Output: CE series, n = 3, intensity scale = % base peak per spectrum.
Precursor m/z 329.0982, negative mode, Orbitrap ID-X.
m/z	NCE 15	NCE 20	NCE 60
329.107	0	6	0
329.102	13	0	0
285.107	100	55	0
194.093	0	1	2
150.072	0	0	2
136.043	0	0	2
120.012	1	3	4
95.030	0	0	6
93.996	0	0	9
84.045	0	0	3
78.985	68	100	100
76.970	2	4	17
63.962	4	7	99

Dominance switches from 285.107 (C13H18FN2O2S-) to 78.985 (CH3O2S-) across the collision energy range.
ADDUCT: [M-H]-
FRAGMENTS: 285.107 C13H18FN2O2S-; 78.985 CH3O2S-; 76.970 CHO2S-; 63.962 O2S-
FORMULA: C14H19FN2O4S
SMILES: C1CCN(S(C)(=O)=O)CCN1C(C(=O)O)c1ccc(F)cc1
